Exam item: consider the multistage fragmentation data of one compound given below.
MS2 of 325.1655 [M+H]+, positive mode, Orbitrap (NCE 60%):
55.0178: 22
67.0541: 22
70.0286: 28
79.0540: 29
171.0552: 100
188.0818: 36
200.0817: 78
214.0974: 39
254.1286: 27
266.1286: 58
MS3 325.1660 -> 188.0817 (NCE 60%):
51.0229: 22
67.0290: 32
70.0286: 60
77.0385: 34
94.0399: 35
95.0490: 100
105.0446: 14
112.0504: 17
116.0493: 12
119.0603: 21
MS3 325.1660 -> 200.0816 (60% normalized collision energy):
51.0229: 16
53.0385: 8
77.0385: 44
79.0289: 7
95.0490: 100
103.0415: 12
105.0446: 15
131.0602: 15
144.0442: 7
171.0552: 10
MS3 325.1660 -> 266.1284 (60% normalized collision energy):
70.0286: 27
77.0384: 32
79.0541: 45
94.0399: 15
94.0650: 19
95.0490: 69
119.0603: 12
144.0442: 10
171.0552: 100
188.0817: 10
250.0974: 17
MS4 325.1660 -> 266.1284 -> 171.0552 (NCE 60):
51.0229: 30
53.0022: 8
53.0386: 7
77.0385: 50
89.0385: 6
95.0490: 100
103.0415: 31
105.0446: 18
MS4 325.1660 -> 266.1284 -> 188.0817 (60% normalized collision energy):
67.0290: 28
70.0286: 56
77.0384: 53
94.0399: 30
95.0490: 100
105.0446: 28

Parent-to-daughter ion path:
C18H21N4O2+ -(C8H11NO)-> C10H10N3O+
C18H21N4O2+ -(C7H11NO)-> C11H10N3O+
C18H21N4O2+ -(C2H5NO)-> C16H16N3O+ -(C6H9N)-> C10H7N2O+
C18H21N4O2+ -(C2H5NO)-> C16H16N3O+ -(C6H6)-> C10H10N3O+
formula	C18H20N4O2
smiles	O=C1CC2(CCCN(c3nccc(Oc4ccccc4)n3)C2)CN1
